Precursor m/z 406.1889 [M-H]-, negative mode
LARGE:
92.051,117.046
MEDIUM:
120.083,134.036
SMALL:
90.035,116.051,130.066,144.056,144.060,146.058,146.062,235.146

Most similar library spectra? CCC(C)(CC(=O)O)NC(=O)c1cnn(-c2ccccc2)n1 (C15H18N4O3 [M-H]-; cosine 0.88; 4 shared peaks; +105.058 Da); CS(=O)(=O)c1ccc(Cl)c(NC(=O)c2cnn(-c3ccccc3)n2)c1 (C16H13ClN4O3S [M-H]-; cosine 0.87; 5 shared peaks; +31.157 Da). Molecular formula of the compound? C22H25N5O3. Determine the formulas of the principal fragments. 144.056 C8H6N3-; 120.083 C8H10N-. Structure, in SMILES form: COCCN(CC(=O)Nc1cccc(C)c1C)C(=O)c1cnn(-c2ccccc2)n1. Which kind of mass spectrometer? Bruker timsTOF Pro 2. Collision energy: 60 eV. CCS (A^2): 204.8.
